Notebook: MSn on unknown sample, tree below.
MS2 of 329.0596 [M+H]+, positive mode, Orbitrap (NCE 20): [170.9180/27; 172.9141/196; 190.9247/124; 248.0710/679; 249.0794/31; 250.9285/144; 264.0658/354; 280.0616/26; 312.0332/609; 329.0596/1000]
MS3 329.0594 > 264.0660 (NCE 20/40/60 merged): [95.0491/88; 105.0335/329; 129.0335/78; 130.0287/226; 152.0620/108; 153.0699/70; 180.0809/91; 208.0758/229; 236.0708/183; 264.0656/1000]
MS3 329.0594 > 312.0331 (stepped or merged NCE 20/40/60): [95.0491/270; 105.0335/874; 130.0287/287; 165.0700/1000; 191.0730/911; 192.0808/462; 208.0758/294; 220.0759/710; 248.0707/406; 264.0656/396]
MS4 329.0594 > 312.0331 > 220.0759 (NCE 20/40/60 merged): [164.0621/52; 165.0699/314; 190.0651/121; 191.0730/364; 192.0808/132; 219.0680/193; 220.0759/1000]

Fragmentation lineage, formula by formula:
C16H13N2O4S+ -(H3N)-> C16H10NO4S+ -(CO3S)-> C15H10NO+
Q: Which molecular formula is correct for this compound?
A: C16H12N2O4S
Q: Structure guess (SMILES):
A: NS(=O)(=O)c1ccc(NC2=CC(=O)c3ccccc3C2=O)cc1
